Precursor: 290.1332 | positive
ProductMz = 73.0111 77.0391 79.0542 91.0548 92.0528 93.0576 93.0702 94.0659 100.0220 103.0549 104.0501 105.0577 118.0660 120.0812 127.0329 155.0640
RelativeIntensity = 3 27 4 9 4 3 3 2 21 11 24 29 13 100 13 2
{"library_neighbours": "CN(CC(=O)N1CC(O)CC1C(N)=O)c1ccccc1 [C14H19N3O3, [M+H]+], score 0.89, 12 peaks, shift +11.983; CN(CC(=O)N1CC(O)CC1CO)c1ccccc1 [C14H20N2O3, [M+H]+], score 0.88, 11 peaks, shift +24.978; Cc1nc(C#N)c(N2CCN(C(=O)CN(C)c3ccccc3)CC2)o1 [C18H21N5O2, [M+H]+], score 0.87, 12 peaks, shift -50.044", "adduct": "[M+H]+", "candidate_formulas": "C7H21ClFN7S (+2.6 ppm), C15H19N3OS (+3.6 ppm), C9H21F2N3O3S (-4.3 ppm); 27 CHNOPSFCl formulas within 10 ppm", "formula": "C15H19N3OS", "precursor_ion": "C15H20N3OS+", "fragments": "120.0812 C8H10N+, 105.0577 C7H7N+, 77.0391 C6H5+", "smiles": "CCN(C(=O)CN(C)c1ccccc1)c1nc(C)cs1", "instrument": "Bruker timsTOF Pro 2", "collision_energy": "60 eV", "ccs": "165.3"}
